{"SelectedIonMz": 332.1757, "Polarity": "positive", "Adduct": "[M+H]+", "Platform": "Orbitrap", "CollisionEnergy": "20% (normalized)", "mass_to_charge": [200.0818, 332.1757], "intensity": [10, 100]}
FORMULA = C21H21N3O
PRECURSOR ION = C21H22N3O+
FRAGMENTS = 200.0818 C11H10N3O+
RDBE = 13
GROUPS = amide; benzene ring; pyridine
SMILES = Cc1ccc(C(C)NC(=O)c2ccc(-c3cccnc3)nc2)c(C)c1
